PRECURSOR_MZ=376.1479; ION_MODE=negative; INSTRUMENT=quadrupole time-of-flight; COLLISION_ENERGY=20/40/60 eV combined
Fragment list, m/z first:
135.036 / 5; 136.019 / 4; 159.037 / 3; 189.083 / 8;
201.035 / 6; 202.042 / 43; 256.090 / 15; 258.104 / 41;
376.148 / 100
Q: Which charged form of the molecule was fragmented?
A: [M-H]-
Q: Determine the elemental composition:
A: C19H21F2N3O3
Q: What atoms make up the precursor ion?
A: C19H20F2N3O3-
Q: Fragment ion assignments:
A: 256.090 C14H11FN3O-, 202.042 C10H5FN3O-, 159.037 C9H4FN2-
Q: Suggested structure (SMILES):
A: CC(C)(C)n1cc(C(=O)N2CCC(C(=O)O)C2)c(-c2ccc(F)cc2F)n1
